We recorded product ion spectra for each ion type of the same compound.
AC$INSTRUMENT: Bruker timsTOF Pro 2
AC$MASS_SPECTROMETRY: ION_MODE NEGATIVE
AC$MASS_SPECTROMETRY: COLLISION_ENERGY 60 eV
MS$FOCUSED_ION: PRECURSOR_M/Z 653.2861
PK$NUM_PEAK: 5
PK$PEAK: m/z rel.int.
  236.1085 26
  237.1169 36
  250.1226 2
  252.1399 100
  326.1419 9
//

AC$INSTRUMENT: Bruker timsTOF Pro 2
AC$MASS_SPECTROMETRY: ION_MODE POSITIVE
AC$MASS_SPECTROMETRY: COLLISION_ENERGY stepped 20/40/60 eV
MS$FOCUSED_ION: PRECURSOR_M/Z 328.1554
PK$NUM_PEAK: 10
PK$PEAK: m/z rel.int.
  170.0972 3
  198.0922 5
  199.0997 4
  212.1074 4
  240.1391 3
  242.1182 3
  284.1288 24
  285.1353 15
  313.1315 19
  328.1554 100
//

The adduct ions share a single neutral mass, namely 327.1467 from 653.2861 as [2M-H]-, 327.1481 from 328.1554 as [M+H]+.
- what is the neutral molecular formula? C19H21NO4
- Fragment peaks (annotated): from the [M+H]+ precursor, 313.1315 C18H19NO4+, 285.1353 C17H19NO3+, 284.1288 C17H18NO3+, 199.0997 C13H13NO+, 198.0922 C13H12NO+
- What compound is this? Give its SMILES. COc1cc(C)c(-c2cncc(C3OCCC3C(=O)O)c2)cc1C
